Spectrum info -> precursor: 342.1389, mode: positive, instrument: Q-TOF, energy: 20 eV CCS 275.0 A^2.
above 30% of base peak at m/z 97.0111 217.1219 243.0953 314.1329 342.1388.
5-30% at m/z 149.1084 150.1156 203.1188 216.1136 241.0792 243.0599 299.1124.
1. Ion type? [M+H]+
2. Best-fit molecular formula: C17H19N5OS
3. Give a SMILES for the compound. CCN(C(=O)c1cn(Cc2cccs2)nn1)C(C)c1ccncc1
